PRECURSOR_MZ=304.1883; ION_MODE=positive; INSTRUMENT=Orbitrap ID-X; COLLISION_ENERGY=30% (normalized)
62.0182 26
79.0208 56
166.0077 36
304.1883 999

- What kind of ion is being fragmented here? [M+Na]+
- Formula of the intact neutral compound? C16H27NO3
- Calculated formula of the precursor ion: C16H27NNaO3+
